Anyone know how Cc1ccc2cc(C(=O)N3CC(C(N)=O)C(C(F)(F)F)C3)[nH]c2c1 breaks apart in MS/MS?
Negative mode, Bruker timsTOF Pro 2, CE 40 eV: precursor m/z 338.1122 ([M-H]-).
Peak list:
Peak m/z | I | assignment
94.0307 | 0.12 | 
121.0411 | 1.00 | C6H5N2O-
128.0505 | 0.16 | C9H6N-
130.0660 | 0.27 | C9H8N-
155.0614 | 0.36 | C10H7N2-
156.0452 | 0.07 | C10H6NO-
173.0720 | 0.43 | C10H9N2O-
207.0934 | 0.10 | 
234.0798 | 0.18 | C15H10N2O-
235.0879 | 0.56 | C15H11N2O-
255.0940 | 0.14 | C15H12FN2O-
278.0937 | 0.08 | C16H12N3O2-
